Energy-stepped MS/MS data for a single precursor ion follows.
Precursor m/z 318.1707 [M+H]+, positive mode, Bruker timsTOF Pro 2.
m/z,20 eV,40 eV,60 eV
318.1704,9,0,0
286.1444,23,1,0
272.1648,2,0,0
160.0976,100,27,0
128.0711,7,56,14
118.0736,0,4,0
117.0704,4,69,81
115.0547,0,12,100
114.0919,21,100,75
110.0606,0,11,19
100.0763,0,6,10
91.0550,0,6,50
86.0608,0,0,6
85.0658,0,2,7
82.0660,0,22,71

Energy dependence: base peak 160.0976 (C7H14NO3+) at low CE -> 115.0547 (C9H7+) at high CE.
Give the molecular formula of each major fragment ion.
286.1444 C17H20NO3+, 160.0976 C7H14NO3+, 128.0711 C6H10NO2+, 117.0704 C9H9+, 115.0547 C9H7+, 114.0919 C6H12NO+, 110.0606 C6H8NO+, 100.0763 C5H10NO+
Formula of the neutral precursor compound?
C18H23NO4
Give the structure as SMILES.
C1CCC(COC)(C(=O)O)N1C(=O)CCC=Cc1ccccc1
